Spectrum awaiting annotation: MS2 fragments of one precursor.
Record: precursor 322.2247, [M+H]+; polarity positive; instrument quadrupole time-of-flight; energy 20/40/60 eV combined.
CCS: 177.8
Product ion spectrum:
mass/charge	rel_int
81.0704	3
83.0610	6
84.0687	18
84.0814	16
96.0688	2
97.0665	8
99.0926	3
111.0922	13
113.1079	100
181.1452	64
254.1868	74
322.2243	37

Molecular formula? C16H27N5O2. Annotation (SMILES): CCN1CCN(C(=O)NCCC2CCCO2)CC1c1ncc[nH]1.
